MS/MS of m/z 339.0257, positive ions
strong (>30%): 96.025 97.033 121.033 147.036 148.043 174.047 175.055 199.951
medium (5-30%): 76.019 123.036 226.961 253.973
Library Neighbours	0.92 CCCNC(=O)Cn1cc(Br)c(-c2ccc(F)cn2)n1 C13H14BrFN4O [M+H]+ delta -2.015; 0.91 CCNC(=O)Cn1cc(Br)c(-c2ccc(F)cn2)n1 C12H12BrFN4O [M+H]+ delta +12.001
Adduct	[M+H]+
Neutral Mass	338.0179
Formula	C13H12BrFN4O
Precursor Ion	C13H13BrFN4O+
Fragments	253.973 C9H6BrFN3+; 174.047 C9H5FN3+; 147.036 C8H4FN2+; 97.033 C5H4FN+; 96.025 C5H3FN+
Smiles	O=C(Cn1cc(Br)c(-c2ccc(F)cn2)n1)NC1CC1
Instrument	Bruker timsTOF Pro 2
Collision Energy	60 eV
Ccs	169.9
